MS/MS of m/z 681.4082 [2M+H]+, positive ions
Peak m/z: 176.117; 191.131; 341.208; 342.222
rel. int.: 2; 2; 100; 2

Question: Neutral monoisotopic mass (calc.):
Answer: 340.2012
Question: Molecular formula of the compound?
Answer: C18H24N6O
Question: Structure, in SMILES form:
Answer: CCc1nnc(C)cc1C(=O)N1CCCC1c1ccc(N(C)C)nn1
Question: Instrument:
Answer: Bruker timsTOF Pro 2
Question: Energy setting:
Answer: 40 eV
Question: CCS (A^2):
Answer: 269.3
